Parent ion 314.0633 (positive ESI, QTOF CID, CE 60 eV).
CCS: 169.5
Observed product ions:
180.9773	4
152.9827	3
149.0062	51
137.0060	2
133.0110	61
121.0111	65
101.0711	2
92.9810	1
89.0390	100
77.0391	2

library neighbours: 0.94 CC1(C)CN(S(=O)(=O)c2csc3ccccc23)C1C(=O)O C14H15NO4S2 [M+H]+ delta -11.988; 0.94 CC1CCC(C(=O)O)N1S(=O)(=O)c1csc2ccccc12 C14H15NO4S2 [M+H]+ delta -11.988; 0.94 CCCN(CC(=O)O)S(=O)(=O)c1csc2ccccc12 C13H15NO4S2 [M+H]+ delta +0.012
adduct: [M+H]+
candidate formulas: C12H15N3O3S2 (+1.7 ppm), C9H16FN3O4S2 (-1.9 ppm), C10H6F3N7O2 (+8.0 ppm); 65 CHNOPSFCl formulas within 10 ppm
formula: C12H15N3O3S2
fragments: 180.9773 C8H5OS2+; 133.0110 C8H5S+
rdbe: 7
smiles: CNC(=O)NCCNS(=O)(=O)c1csc2ccccc12
